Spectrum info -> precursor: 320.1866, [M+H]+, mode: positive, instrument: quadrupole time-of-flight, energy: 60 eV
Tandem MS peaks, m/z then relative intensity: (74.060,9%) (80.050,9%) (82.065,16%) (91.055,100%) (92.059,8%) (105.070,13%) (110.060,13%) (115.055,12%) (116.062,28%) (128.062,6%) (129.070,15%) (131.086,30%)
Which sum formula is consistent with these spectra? C18H25NO4. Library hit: 1-[(2S,4R)-2-(hydroxymethyl)-4-methoxypyrrolidin-1-yl]-2-(5,6,7,8-tetrahydronaphthalen-2-yloxy)ethan-1-one. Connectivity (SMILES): C1CCc2cc(OCC(=O)N3CC(OC)CC3CO)ccc2C1.
